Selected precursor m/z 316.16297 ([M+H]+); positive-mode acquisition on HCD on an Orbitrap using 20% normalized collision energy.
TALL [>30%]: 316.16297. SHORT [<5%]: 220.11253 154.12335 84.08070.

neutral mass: 315.1558
precursor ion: C15H21F3N3O+
formula: C15H20F3N3O
rdbe: 6
groups: tertiary amine, pyridine, pyrrolidine, trifluoromethyl
smiles: FC(F)(F)c1ccnc(NC2CCN(C3CCOCC3)C2)c1
